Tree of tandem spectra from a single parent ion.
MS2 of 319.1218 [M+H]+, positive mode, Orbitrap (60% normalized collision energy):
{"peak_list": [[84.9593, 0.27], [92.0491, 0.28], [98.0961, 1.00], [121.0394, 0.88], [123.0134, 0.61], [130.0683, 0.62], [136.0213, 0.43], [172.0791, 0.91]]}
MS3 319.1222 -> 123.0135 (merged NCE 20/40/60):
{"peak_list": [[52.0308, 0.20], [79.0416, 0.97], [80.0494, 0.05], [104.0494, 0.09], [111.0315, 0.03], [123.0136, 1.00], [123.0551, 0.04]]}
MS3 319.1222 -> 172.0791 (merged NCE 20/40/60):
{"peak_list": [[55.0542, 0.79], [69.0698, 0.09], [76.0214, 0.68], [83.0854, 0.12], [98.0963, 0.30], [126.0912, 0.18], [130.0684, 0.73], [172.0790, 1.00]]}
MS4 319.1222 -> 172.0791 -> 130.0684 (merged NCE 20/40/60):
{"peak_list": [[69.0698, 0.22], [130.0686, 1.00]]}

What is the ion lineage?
C15H19N4O2S+ -(C9H14N3O2)-> C6H5NS+
C15H19N4O2S+ -(C7H5N3O)-> C8H14NOS+ -(C2H2O)-> C6H12NS+
1. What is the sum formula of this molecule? C15H18N4O2S
2. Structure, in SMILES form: O=C(CSc1nnc(-c2ccncc2)o1)N1CCCCCC1
